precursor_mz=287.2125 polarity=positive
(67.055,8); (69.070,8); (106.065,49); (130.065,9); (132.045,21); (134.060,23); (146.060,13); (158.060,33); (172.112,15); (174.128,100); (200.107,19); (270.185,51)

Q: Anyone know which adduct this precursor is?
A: [M+H]+
Q: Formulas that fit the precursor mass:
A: C18H26N2O (+2.5 ppm), C16H31O2P (-3.3 ppm), C13H26F4N2 (+7.0 ppm), C11H23FN8 (+7.9 ppm), C15H30N2OS (-9.3 ppm); 8 CHNOPSFCl formulas within 10 ppm
Q: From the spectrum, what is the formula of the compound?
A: C18H26N2O
Q: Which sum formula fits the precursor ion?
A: C18H27N2O+
Q: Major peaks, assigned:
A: 270.185 C18H24NO+; 174.128 C12H16N+; 106.065 C7H8N+
Q: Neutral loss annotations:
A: H3N (ammonia) to 270.185
Q: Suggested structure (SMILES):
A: CC(C)(N)CCC(=O)N1CC2(CCCC2)c2ccccc21
Q: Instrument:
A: Bruker timsTOF Pro 2
Q: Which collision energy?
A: 40 eV
Q: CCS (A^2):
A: 175.9
